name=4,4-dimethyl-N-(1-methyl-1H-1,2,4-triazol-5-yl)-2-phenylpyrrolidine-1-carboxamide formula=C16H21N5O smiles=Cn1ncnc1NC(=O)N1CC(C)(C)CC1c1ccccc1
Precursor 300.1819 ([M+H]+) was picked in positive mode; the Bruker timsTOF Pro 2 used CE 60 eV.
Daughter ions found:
mz 77.039 intens 6,
mz 79.055 intens 2,
mz 91.055 intens 100,
mz 99.067 intens 63,
mz 103.055 intens 12,
mz 105.071 intens 9,
mz 115.055 intens 40,
mz 117.071 intens 60,
mz 125.046 intens 30,
mz 128.063 intens 4,
mz 129.071 intens 13,
mz 131.086 intens 7,
mz 142.079 intens 5,
mz 174.129 intens 3
CCS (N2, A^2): 168.9
